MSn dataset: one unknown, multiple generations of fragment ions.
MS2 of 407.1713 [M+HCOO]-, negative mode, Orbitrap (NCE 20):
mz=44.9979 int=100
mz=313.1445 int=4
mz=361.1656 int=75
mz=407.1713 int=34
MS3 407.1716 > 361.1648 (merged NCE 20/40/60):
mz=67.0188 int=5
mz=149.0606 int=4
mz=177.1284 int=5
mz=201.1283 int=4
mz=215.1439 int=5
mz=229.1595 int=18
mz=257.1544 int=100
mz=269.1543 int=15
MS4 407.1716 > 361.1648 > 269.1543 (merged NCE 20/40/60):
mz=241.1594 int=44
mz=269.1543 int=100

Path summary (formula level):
C21H27O8- -(CH2O2)-> C20H25O6- -(C2H4O4)-> C18H21O2-
Question: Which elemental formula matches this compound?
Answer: C20H26O6
Question: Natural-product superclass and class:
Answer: Terpenoids; Diterpenoids
Question: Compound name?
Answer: Nodosin
Question: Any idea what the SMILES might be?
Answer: C1(=O)OC2CCC(C)(C)C3C(O)OCC23C2C(O)CC3CC12C(=O)C3=C
Question: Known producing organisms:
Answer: Isodon sculponeatus, Isodon japonicus, Isodon nervosus and 9 more
